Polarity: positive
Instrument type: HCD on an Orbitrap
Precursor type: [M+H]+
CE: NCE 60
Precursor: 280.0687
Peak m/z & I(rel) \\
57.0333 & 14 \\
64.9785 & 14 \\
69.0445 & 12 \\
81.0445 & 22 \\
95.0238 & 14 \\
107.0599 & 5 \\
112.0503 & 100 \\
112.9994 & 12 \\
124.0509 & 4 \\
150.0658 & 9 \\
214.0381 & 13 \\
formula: C8H14N3O6P
smiles: Nc1ccn(CC(CO)OCP(=O)(O)O)c(=O)n1
name: Cidofovir
